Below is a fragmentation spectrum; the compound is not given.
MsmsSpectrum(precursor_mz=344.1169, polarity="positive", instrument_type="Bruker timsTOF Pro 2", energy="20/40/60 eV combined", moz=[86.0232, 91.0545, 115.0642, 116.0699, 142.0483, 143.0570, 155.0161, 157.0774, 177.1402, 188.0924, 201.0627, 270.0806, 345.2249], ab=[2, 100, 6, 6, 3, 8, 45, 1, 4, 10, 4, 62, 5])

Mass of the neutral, [M+H]+ basis: 344.1169 - 1.0073 = 343.1096 Da
Taking C15H21NO6S from the 68 candidates at 10 ppm (+1.9 ppm error, RDBE 6).
Fragment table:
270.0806 C12H16NO4S+, loss of C3H6O2 (methyl acetate or propionic acid)
188.0924 C8H14NO4+, loss of C7H8O2S
155.0161 C7H7O2S+, loss of C8H15NO4
143.0570 C6H9NO3+, loss of C9H13O3S
91.0545 C7H7+, loss of C8H15NO6S
Explained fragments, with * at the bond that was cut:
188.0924 *N(C)C(C(=O)OCC)C(=O)OCC
155.0161 *S(=O)(=O)c1ccc(C)cc1
91.0545 *c1ccc(C)cc1
Taken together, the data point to CCOC(=O)C(C(=O)OCC)N(C)S(=O)(=O)c1ccc(C)cc1 (C15H21NO6S).
